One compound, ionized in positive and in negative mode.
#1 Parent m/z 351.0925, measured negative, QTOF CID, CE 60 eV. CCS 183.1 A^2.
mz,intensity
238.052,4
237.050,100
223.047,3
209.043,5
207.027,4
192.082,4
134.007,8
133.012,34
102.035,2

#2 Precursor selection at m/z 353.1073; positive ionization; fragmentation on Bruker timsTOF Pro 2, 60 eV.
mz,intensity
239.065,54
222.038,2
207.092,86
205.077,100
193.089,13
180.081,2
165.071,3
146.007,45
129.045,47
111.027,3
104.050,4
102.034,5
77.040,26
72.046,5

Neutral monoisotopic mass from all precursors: 352.0998 from 351.0925 as [M-H]-, 352.1000 from 353.1073 as [M+H]+.
Formula	C18H16N4O2S
Fragments	from the [M-H]- precursor, 237.050 C14H9N2S-
Smiles	NC(=O)NC(=O)CCSc1nnc(-c2ccccc2)c2ccccc12
